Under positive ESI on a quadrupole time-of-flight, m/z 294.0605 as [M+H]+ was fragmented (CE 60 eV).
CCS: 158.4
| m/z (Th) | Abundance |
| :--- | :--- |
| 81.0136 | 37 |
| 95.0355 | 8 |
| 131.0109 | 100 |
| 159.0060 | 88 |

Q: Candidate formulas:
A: C12H6F3N5O (+2.7 ppm), C11H16FNO3S2 (-8.0 ppm), C9H10F3N5OS (-8.8 ppm), C9H15N3O4S2 (+9.6 ppm); 51 CHNOPSFCl formulas within 10 ppm
Q: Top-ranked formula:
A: C12H6F3N5O
Q: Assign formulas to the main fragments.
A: 159.0060 C7H2F3O+; 131.0109 C6H2F3+
Q: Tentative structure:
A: O=C(Nc1ccnc2ncnn12)c1c(F)cc(F)cc1F
